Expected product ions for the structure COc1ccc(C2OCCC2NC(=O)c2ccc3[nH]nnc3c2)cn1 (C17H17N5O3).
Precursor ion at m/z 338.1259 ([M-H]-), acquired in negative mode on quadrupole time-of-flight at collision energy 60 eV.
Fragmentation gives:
  89.027 <11>
  90.035 <100>
  115.030 <9>
  117.033 <46>
  118.041 <27>
  122.025 <27>
  161.047 <15>
  187.062 <11>
Collision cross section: 190.6
